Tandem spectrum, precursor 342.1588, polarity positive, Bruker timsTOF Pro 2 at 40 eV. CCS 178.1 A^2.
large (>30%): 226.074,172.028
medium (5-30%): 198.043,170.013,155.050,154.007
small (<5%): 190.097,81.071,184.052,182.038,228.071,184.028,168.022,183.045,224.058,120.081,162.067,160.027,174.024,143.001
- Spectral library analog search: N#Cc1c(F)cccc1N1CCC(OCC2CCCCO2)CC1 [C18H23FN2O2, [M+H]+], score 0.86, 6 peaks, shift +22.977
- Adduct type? [M+H]+
- Neutral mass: 341.1506
- Which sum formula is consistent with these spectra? C16H24ClN3O3
- What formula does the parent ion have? C16H25ClN3O3+
- Give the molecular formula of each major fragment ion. 226.074 C10H13ClN3O+; 198.043 C8H9ClN3O+; 190.097 C10H12N3O+; 172.028 C6H7ClN3O+; 170.013 C6H5ClN3O+
- Rings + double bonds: 6
- Resolved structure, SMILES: Cn1ncc(N2CCC(OCC3CCCCO3)CC2)c(Cl)c1=O
- What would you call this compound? 4-chloro-2-methyl-5-{4-[(oxan-2-yl)methoxy]piperidin-1-yl}-2,3-dihydropyridazin-3-one
